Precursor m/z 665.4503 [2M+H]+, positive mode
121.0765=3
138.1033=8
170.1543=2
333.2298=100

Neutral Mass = 332.2212
Formula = C18H28N4O2
Groups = urea, pyrazole
Smiles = O=C(NC1CCC2(CCOCC2)CC1)NC1CCc2[nH]ncc2C1
Instrument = Bruker timsTOF Pro 2
Collision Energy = 40 eV
Ccs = 276.8
